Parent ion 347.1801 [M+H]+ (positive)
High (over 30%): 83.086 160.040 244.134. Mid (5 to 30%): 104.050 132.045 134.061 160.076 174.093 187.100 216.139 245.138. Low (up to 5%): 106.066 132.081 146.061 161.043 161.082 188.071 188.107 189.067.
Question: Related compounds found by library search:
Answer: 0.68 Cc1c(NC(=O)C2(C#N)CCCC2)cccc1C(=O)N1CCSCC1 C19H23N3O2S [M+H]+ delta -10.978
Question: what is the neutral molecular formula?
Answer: C19H26N2O2S
Question: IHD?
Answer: 8
Question: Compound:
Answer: 2-ethyl-2-methyl-N-[2-methyl-3-(thiomorpholine-4-carbonyl)phenyl]but-3-enamide
Question: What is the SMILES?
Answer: C=CC(C)(CC)C(=O)Nc1cccc(C(=O)N2CCSCC2)c1C
Question: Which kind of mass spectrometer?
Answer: Bruker timsTOF Pro 2
Question: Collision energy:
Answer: 40 eV
Question: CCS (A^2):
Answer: 187.5
